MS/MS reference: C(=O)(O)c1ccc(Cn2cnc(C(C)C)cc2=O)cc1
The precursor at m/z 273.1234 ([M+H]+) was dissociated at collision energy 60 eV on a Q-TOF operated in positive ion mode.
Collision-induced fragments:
**s (>30%)** 107.0498 [C7H7O+],77.0396 [C6H5+]
**m (5-30%)** 79.0553 [C6H7+],135.0446 [C8H7O2+]
**w (<5%)** 89.0390 [C7H5+]
